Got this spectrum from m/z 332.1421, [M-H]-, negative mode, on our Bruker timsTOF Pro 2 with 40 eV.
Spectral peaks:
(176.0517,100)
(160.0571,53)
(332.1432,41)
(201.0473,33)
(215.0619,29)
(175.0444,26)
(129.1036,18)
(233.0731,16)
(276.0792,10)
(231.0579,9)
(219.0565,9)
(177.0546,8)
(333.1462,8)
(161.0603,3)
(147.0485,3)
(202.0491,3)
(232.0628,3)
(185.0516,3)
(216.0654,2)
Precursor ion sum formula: C17H19FN3O3-
Name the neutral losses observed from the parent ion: C4H8 (butene) to 276.0792
Neutral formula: C17H20FN3O3
Inferred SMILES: Cc1cc(F)cc2c(=O)c(C(=O)NCC(=O)NC(C)(C)C)c[nH]c12
Compound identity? N-tert-butyl-2-[(6-fluoro-8-methyl-4-oxo-1,4-dihydroquinolin-3-yl)formamido]acetamide
